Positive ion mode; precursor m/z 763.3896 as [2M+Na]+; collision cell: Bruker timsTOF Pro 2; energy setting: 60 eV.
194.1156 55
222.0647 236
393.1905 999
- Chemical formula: C20H26N4O3
- What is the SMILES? c1(C)cc(NC(=O)N2CC(C)OC3(CCOC3C)C2)nn1-c1ccccc1
